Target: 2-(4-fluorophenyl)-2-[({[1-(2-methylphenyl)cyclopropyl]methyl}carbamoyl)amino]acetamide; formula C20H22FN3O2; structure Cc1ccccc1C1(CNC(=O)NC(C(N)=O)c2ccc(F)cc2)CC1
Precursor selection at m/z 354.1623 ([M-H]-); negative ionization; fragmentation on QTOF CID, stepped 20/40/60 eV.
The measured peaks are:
+++ (above 30% of base peak) at m/z 311.157.
++ (5-30%) at m/z 95.030	167.064	179.062.
+ (below 5%) at m/z 124.056	150.037.
